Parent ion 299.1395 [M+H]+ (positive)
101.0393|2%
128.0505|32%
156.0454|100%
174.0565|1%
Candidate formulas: C17H18N2O3 (+1.6 ppm), C10H15FN8O2 (+6.8 ppm), C10H23FN4OS2 (+8.4 ppm), C12H24F2N2S2 (-9.0 ppm), C10H23N2O6P (+9.6 ppm); 34 CHNOPSFCl formulas within 10 ppm. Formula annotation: C17H18N2O3. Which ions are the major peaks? 156.0454 C10H6NO+, 128.0505 C9H6N+. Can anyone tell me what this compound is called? 6-methyl-1-(quinoline-8-carbonyl)piperidine-3-carboxylic acid. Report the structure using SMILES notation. CC1CCC(C(=O)O)CN1C(=O)c1cccc2cccnc12. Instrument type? Bruker timsTOF Pro 2. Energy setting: 40 eV. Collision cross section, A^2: 166.2.
